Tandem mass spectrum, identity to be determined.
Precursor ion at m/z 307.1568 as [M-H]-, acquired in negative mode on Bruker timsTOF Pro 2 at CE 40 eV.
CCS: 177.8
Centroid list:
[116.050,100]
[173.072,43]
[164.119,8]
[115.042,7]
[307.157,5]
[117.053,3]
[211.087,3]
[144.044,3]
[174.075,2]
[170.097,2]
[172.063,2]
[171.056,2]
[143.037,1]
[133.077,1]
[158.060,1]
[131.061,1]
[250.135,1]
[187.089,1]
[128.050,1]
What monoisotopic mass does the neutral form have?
308.1637
Can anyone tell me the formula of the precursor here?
C18H19N4O-
Product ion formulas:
211.087 C13H11N2O-, 173.072 C10H9N2O-, 164.119 C9H14N3-, 116.050 C8H6N-, 115.042 C8H5N-
Assign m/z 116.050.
C8H6N-
What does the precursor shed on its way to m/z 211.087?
C5H8N2
What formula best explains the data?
C18H20N4O
DBE:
11
Key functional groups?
amide; benzene ring; indole; imidazole
Elucidated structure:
C1Cc2nccn2CC1CN(C)C(=O)c1cc2ccccc2[nH]1
